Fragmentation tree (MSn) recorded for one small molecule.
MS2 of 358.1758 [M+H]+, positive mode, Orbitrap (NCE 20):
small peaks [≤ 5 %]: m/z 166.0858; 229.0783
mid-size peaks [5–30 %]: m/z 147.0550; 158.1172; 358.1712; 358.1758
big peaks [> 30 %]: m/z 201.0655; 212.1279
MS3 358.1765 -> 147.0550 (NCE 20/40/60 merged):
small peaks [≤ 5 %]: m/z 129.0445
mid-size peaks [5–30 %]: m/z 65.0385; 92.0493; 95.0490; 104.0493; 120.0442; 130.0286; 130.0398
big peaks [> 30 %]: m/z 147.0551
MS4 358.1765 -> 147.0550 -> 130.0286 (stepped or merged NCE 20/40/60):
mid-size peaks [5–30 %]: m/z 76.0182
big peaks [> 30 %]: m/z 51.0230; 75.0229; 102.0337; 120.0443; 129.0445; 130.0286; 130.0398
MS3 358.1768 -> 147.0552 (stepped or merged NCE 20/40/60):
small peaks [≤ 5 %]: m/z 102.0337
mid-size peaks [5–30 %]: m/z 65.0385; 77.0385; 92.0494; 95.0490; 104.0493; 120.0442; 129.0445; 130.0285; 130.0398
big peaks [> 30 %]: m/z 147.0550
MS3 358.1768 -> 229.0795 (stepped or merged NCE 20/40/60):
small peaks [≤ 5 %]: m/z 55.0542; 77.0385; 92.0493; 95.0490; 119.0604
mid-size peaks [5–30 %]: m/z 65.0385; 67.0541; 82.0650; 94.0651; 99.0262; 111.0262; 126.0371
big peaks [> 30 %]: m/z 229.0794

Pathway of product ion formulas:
C19H24N3O4+ -(C11H17NO3)-> C8H7N2O+ -(H3N)-> C8H4NO+
Give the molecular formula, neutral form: C19H23N3O4. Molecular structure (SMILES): O=C(CCn1cnc2ccccc2c1=O)N1CCCC(C(=O)OCC)C1. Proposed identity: ethyl 1-(3-(4-oxoquinazolin-3(4H)-yl)propanoyl)piperidine-3-carboxylate.
